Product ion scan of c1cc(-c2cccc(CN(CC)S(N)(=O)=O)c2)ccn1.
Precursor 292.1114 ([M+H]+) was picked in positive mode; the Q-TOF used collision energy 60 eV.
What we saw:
141.070	21
154.066	104
156.081	40
167.073	54
168.081	250
169.089	999
183.092	46
197.108	21
Ion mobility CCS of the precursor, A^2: 169.1
